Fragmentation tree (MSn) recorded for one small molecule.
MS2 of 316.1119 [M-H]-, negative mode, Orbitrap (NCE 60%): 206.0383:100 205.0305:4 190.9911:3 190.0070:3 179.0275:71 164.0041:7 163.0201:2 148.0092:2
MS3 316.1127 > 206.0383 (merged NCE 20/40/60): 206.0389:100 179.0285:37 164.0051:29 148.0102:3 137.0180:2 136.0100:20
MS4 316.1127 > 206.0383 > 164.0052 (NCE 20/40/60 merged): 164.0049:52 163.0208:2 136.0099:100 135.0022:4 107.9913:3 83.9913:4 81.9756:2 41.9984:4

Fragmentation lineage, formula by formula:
C16H18N3O2S- -(C7H10O)-> C9H8N3OS- -(C2H4N)-> C7H4N2OS-
FORMULA: C16H19N3O2S
SMILES: C1(C(=O)Nc2nc3ccc(NC(C)=O)cc3s2)CCCCC1
